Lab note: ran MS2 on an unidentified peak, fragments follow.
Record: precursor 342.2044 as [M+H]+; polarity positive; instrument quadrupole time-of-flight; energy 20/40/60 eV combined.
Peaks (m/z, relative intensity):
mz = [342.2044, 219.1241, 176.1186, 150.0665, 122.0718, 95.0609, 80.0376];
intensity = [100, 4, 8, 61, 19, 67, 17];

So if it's [M+H]+, the molecule itself is 342.2044 - 1.0073 = 341.1971 Da.
Accurate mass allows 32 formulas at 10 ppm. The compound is C17H23N7O (+2.1 ppm, 10 rings plus double bonds).
Assigned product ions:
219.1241 C11H15N4O+, loss of C6H9N3
176.1186 C10H14N3+, loss of C7H10N4O
150.0665 C7H8N3O+, loss of C10H16N4
122.0718 C6H8N3+, loss of C11H16N4O
80.0376 C4H4N2+, loss of C13H20N5O
Parts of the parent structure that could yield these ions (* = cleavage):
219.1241 *C(=O)N1CCCC(c2nnc3n2CCC3)C1
176.1186 *CCCC(C*)c1nnc2n1CCC2
150.0665 *C(=O)c1cnc(N(C)C)cn1
122.0718 *c1cnc(N(C)C)cn1
Spectrum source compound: CN(C)c1cnc(C(=O)N2CCCC(c3nnc4n3CCC4)C2)cn1, C17H23N7O.
